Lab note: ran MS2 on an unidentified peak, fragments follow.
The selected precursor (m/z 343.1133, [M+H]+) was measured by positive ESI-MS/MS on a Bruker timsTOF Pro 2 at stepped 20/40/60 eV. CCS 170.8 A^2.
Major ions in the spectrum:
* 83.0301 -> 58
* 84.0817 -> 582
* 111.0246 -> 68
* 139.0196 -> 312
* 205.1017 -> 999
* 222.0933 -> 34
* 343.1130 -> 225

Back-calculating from [M+H]+, 343.1133 - 1.0073 yields a neutral mass of 342.1060 Da.
Elemental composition C15H19FN2O4S (+3.1 ppm, RDBE 7), picked from 88 formulas within 10 ppm.
Subformula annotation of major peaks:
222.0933 C12H13FNO2+, loss of C3H7NO2S
139.0196 C7H4FO2+, loss of C8H16N2O2S
111.0246 C6H4FO+, loss of C9H16N2O3S
84.0817 C5H10N+, loss of C10H10FNO4S; tetrahydropyridinium (piperidine type)
83.0301 C5H4F+, loss of C10H16N2O4S
Output: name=2-[1-(5-fluoro-2-hydroxybenzoyl)piperidin-3-yl]-1lambda6,2-thiazolidine-1,1-dione; formula=C15H19FN2O4S; smiles=O=C(c1cc(F)ccc1O)N1CCCC(N2CCCS2(=O)=O)C1
